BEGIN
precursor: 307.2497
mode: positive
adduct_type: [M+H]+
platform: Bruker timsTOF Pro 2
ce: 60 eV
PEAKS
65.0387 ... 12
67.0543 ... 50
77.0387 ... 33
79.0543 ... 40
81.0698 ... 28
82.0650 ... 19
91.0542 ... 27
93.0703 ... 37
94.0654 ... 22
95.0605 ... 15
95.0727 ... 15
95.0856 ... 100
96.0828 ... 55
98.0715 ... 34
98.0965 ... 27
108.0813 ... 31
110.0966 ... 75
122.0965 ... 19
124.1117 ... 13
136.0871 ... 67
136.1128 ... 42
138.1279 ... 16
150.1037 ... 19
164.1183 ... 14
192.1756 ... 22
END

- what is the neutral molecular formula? C17H30N4O
- Proper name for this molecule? 1-({3-[(3,5-dimethyl-1H-1,2,4-triazol-1-yl)methyl]piperidin-1-yl}methyl)cyclohexan-1-ol
- Proposed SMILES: Cc1nc(C)n(CC2CCCN(CC3(O)CCCCC3)C2)n1
